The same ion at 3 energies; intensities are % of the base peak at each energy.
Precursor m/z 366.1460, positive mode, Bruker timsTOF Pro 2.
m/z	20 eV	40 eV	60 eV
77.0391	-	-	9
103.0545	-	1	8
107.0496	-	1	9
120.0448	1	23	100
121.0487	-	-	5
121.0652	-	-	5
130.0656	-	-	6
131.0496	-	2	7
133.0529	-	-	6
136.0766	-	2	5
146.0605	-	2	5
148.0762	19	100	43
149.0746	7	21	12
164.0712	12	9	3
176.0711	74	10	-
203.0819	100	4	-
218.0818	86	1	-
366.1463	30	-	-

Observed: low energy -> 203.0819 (C11H11N2O2+) base peak; high energy -> 120.0448 (C7H6NO+) base peak.
1. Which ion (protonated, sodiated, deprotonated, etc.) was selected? [M+H]+
2. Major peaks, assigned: 203.0819 C11H11N2O2+, 176.0711 C10H10NO2+, 164.0712 C9H10NO2+, 148.0762 C9H10NO+, 120.0448 C7H6NO+
3. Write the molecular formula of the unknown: C20H19N3O4
4. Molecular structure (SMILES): COc1cccc(-c2noc(CCN3C(=O)C(C)Oc4ccccc43)n2)c1
